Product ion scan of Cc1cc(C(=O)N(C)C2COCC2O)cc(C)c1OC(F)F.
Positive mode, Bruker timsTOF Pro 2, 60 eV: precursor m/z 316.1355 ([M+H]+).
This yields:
# dominant (30-100%)
149.060 77.039
# intermediate (5-30%)
121.065 [C8H9O+] 103.055 123.061 [C8H8F+] 91.055 [C7H7+] 199.057 [C10H9F2O2+] 93.071 162.092 [C10H12NO+]
# minor (0-5%)
97.045 102.047 120.057 [C8H8O+]
Collision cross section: 172.1
